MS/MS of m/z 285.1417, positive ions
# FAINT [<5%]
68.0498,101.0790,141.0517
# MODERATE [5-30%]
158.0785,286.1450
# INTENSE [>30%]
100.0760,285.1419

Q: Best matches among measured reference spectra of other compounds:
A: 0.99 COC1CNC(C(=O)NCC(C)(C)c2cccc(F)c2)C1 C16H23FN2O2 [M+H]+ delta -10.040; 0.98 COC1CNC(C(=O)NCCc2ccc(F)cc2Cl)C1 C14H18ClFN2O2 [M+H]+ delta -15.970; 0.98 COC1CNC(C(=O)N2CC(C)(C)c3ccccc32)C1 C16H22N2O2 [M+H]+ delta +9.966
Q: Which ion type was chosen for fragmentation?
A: [M+H]+
Q: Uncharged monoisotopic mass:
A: 284.1336
Q: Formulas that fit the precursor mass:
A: C14H18F2N2O2 (+2.8 ppm), C13H20N2O5 (-9.8 ppm), C9H16F4N6 (-10.0 ppm); 24 CHNOPSFCl formulas within 10 ppm
Q: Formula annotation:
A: C14H18F2N2O2
Q: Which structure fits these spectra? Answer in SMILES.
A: COC1CNC(C(=O)NCCc2c(F)cccc2F)C1
Q: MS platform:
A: Bruker timsTOF Pro 2
Q: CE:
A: 20 eV
Q: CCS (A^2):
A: 164.4
